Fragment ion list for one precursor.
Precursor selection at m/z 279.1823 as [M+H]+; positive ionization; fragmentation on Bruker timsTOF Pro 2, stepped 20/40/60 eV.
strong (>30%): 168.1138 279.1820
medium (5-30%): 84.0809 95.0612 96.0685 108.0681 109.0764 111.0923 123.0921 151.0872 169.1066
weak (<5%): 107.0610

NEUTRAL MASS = 278.1743
PRECURSOR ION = C14H23N4O2+
FRAGMENTS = 168.1138 C8H14N3O+; 151.0872 C8H11N2O+; 111.0923 C6H11N2+
FORMULA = C14H22N4O2
RDBE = 6
GROUPS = amide, lactam, imidazole
SMILES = CC(C)c1nccn1CC(=O)NC1CCCCNC1=O
